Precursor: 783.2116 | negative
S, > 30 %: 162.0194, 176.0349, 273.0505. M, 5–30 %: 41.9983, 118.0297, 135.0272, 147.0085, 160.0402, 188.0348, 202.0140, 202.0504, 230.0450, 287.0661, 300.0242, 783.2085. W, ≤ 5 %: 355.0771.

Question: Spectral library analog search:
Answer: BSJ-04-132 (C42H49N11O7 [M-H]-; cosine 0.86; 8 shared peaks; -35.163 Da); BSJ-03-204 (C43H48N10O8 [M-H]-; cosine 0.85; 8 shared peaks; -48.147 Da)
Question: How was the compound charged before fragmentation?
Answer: [M-H]-
Question: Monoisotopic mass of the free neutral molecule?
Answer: 784.2194
Question: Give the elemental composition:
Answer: C38H37ClN8O7S
Question: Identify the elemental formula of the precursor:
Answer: C38H36ClN8O7S-
Question: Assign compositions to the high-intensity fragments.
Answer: 162.0194 C8H4NO3-, 160.0402 C9H6NO2-, 147.0085 C8H3O3-, 118.0297 C7H4NO-, 41.9983 CNO-
Question: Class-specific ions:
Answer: 41.9983 = cyanate
Question: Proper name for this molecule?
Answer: dBET1
Question: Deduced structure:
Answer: N(CCCCNC(=O)CC1N=C(c2ccc(Cl)cc2)c2c(sc(C)c2C)-n2c(C)nnc21)C(=O)COc1cccc2c1C(=O)N(C1CCC(=O)NC1=O)C2=O
Question: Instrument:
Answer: Orbitrap ID-X, MSn scans merged into one pseudo-MS2
Question: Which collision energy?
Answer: stepped or merged NCE 20/30/40/60
